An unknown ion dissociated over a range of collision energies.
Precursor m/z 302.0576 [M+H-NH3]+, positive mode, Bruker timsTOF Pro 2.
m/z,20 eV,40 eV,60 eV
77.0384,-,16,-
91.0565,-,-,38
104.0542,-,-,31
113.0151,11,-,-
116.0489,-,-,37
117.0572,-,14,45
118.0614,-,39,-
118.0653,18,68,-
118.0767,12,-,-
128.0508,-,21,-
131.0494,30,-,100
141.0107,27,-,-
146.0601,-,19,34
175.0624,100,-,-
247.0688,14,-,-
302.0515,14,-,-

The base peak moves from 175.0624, C10H9NO2+, at the lowest energy to 131.0494, C9H7O+, at the highest.
Q: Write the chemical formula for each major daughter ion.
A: 175.0624 C10H9NO2+; 146.0601 C9H8NO+; 141.0107 C7H6ClO+; 131.0494 C9H7O+; 118.0653 C8H8N+; 117.0572 C8H7N+; 116.0489 C8H6N+; 113.0151 C6H6Cl+
Q: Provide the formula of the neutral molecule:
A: C16H15ClN2O3
Q: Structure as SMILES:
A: c1cc(Cl)ccc1OCC(=O)Nc1ccc(CC(N)=O)cc1
